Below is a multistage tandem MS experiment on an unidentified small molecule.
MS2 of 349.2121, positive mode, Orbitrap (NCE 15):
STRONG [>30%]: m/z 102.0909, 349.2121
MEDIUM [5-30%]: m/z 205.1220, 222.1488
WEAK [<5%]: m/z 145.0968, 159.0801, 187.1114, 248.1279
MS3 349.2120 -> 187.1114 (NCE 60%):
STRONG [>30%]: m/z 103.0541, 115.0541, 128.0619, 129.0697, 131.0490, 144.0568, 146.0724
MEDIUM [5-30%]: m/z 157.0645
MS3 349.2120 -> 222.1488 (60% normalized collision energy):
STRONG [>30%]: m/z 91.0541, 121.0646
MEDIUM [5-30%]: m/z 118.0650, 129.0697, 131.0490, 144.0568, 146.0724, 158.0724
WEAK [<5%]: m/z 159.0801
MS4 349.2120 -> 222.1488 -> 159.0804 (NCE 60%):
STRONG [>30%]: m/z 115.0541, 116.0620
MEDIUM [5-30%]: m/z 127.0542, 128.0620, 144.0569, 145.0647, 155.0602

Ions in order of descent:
C19H29N2O4+ -(C6H14N2O3)-> C13H15O+
C19H29N2O4+ -(C6H9NO2)-> C13H20NO2+ -(C2H9NO)-> C11H11O+
Precursor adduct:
[M+H]+
Which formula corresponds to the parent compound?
C19H28N2O4
Write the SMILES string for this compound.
COc1ccc(C2(CNC(=O)NC3CCOCC3)CCOCC2)cc1
